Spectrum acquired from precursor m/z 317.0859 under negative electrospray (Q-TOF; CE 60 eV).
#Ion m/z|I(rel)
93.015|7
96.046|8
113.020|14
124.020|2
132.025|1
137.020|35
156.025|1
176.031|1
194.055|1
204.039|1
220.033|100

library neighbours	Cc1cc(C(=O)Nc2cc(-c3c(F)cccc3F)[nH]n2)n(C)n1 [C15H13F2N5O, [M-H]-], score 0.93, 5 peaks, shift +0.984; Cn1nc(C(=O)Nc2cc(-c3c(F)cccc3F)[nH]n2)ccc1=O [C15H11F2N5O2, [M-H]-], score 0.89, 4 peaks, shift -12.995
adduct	[M-H]-
formula	C15H12F2N4O2
name	N-[5-(2,6-difluorophenyl)-1H-pyrazol-3-yl]-2,4-dimethyl-1,3-oxazole-5-carboxamide
smiles	Cc1nc(C)c(C(=O)Nc2cc(-c3c(F)cccc3F)[nH]n2)o1
